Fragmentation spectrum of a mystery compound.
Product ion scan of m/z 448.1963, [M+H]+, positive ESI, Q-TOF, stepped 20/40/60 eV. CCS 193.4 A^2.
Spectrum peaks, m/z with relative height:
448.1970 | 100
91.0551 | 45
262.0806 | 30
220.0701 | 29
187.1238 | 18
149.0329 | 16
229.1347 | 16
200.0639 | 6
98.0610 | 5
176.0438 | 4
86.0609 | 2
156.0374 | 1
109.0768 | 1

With [M+H]+ as the ion type, we get M = 448.1963 - 1.0073 = 447.1890.
10 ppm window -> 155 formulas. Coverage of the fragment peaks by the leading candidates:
C19H25F4N5O3 -0.7 ppm, 100%
C18H26N9O3P -1.3 ppm, 100%
C17H30N5O7P +1.7 ppm, 100%
C22H24F3N5O2 +1.8 ppm, 100%
C22H24F3N5O2 or C19H25F4N5O3? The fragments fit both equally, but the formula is C22H24F3N5O2 (+1.8 ppm, RDBE 12).
Fragment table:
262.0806 C10H11F3N3O2+, loss of C12H14N2
220.0701 C8H9F3N3O+, loss of C14H16N2O
176.0438 C6H5F3N3+, loss of C16H20N2O2
149.0329 C5H4F3N2+, loss of C17H21N3O2
98.0610 C5H8NO+, loss of C17H17F3N4O
Interpreted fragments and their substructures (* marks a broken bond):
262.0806 *C1COCCN1C(=O)Cn1ccc(C(F)(F)F)n1
220.0701 *CCN(*)C(=O)Cn1ccc(C(F)(F)F)n1
149.0329 *Cn1ccc(C(F)(F)F)n1
Answer: C22H24F3N5O2, Cc1nn(Cc2ccccc2)c(C)c1C1COCCN1C(=O)Cn1ccc(C(F)(F)F)n1
